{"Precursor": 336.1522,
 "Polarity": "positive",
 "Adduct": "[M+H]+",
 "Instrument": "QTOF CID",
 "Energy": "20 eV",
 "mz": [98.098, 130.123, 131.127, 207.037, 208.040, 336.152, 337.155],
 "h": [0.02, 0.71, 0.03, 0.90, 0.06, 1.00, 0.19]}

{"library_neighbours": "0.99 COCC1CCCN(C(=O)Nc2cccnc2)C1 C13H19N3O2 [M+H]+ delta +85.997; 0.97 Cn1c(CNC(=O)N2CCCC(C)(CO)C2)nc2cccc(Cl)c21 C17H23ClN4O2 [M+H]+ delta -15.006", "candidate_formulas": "C17H19F2N3O2 (+1.2 ppm), C10H16F3N9O (+5.8 ppm), C9H24ClF2N7S (-6.3 ppm), C13H15F2N9 (+9.2 ppm); 46 CHNOPSFCl formulas within 10 ppm", "formula": "C17H19F2N3O2", "name": "3-(2,6-difluorophenyl)-4-[3-(methoxymethyl)-3-methylpyrrolidine-1-carbonyl]-1H-pyrazole", "smiles": "COCC1(C)CCN(C(=O)c2c[nH]nc2-c2c(F)cccc2F)C1"}
